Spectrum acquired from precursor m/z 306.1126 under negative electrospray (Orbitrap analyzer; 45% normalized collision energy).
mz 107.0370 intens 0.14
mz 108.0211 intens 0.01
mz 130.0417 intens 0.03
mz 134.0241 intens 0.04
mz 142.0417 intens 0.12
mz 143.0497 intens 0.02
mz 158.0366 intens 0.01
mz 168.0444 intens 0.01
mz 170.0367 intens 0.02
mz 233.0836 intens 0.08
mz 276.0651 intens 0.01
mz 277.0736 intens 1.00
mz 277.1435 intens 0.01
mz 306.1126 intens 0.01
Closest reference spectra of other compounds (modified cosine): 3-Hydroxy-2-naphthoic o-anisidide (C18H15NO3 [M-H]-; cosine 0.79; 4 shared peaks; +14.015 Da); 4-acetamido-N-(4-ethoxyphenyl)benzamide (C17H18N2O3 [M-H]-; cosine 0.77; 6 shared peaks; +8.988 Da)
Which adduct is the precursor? [M-H]-
Neutral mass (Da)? 307.1208
Assigned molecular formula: C19H17NO3
Fragment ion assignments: 277.0736 C17H11NO3-, 233.0836 C16H11NO-, 142.0417 C10H6O-, 134.0241 C7H4NO2-, 107.0370 C6H5NO-
Give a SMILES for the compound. CCOc1ccc(NC(=O)c2cc3ccccc3cc2O)cc1
